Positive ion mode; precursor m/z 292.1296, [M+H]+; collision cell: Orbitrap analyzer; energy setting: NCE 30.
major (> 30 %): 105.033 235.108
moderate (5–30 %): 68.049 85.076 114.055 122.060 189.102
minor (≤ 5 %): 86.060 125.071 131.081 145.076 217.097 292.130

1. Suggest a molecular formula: C14H17N3O4
2. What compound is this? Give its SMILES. NCC(=O)N1CC(NC(=O)c2ccccc2)CC1C(=O)O
3. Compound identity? Danegaptide
